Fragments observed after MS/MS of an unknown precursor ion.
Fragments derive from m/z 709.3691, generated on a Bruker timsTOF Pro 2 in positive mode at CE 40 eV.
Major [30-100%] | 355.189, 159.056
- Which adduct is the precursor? [2M+H]+
- Empirical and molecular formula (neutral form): C18H22N6O2
- Compound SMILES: C1CC(c2n[nH]c(=O)n2CC)CCN1C(=O)c1ccc2c(c1)ncn2C
